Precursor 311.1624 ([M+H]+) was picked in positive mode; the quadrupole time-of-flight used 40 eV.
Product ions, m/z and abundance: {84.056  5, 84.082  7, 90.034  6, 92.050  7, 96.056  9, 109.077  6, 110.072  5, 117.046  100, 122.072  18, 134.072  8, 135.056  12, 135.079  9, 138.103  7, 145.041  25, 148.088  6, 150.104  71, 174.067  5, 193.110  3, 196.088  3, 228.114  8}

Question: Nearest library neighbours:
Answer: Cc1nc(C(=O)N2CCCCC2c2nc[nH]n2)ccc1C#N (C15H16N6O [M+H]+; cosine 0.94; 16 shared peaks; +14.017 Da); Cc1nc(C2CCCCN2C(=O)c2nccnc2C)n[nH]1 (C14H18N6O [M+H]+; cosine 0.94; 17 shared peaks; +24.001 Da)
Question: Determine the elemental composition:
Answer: C16H18N6O
Question: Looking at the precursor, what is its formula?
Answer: C16H19N6O+
Question: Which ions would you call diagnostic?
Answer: 84.082 = tetrahydropyridinium (piperidine type)
Question: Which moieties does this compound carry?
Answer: amide; nitrile; pyridine; piperidine
Question: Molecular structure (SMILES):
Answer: Cc1nc(C2CCCCN2C(=O)c2ccc(C#N)c(C)n2)n[nH]1
